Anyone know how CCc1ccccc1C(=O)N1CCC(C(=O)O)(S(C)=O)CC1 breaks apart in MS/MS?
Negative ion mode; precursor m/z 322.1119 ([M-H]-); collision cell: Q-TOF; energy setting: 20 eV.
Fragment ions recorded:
148.0768 (100, C9H10NO-), 278.1217 (66, C15H20NO2S-), 262.0904 (32, C14H16NO2S-), 214.1233 (10, C14H16NO-), 258.1125 (10, C15H16NO3-), 244.0799 (8, C14H14NOS-), 101.0060 (6, C4H5OS-), 322.1131 (6, C16H20NO4S-), 228.1389 (5, C15H18NO-), 212.1089 (2, C14H14NO-), 62.9904 (2, CH3OS-), 216.1390 (2, C14H18NO-)
